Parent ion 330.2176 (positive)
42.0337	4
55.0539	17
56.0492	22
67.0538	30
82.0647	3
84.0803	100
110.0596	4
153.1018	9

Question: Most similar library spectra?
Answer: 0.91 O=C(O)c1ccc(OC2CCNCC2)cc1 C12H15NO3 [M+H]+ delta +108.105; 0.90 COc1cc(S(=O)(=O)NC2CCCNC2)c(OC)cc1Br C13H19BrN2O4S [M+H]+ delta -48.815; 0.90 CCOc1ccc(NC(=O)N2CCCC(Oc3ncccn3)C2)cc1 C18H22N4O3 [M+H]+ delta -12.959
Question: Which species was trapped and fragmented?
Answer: [M+H]+
Question: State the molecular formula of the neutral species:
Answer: C19H27N3O2
Question: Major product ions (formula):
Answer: 153.1018 C8H13N2O+, 110.0596 C6H8NO+, 84.0803 C5H10N+, 67.0538 C5H7+, 56.0492 C3H6N+, 55.0539 C4H7+, 42.0337 C2H4N+
Question: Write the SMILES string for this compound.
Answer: CC(C)(C)c1ccc(OCC2CCN(C(=O)C3CC=CC3)C2)nn1
Question: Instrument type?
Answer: Orbitrap ID-X
Question: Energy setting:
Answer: 60% (normalized)
